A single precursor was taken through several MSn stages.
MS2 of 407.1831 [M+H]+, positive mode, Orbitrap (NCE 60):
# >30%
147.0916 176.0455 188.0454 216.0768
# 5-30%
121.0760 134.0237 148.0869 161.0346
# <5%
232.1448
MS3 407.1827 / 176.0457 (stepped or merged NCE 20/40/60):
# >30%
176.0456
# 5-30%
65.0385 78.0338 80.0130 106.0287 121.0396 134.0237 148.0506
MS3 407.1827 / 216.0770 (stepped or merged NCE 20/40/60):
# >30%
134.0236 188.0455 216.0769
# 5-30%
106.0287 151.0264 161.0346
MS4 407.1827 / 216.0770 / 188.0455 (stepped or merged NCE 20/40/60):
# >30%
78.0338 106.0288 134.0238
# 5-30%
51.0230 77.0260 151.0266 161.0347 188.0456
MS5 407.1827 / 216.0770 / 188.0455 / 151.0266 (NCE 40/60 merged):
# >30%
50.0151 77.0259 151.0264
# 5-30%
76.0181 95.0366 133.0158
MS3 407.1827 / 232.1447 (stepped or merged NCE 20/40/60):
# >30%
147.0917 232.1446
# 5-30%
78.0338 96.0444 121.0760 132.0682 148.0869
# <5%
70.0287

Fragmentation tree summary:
C21H23N6O3+, minus C13H17N3O gives C8H6N3O2+
C21H23N6O3+, minus C10H13N3O gives C11H10N3O2+, minus C2H4 gives C9H6N3O2+
C21H23N6O3+, minus C8H5N3O2 gives C13H18N3O+
1. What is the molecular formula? C21H22N6O3
2. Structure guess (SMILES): O=C(CCCn1ncn2c(cc3occc32)c1=O)N1CCN(c2ccccn2)CC1
3. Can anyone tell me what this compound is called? 7-{4-OXO-4-[4-(2-PYRIDYL)PIPERAZINO]BUTYL}FURO[2',3':4,5]PYRROLO[1,2-D][1,2,4]TRIAZIN-8(7H)-ONE
